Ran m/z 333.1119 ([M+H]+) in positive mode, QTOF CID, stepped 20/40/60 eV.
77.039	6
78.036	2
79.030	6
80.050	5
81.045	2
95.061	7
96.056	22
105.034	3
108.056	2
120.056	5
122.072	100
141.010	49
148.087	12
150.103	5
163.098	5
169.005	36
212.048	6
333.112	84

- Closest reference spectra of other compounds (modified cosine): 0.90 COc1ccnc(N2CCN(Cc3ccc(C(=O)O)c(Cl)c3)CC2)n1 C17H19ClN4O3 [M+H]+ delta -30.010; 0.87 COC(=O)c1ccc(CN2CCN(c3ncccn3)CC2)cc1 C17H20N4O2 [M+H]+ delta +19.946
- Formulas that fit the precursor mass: C16H17ClN4O2 (+1.9 ppm), C11H17ClF4N4O (+5.8 ppm), C17H12N6O2 (+7.4 ppm), C9H22ClFN6S2 (+7.9 ppm); 81 CHNOPSFCl formulas within 10 ppm
- Which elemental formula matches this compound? C16H17ClN4O2
- Annotate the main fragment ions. 169.005 C8H6ClO2+, 148.087 C8H10N3+, 141.010 C7H6ClO+, 122.072 C6H8N3+, 96.056 C4H6N3+
- Characteristic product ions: 77.039 = phenyl
- Enter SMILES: O=C(O)c1ccc(CN2CCN(c3ncccn3)CC2)cc1Cl
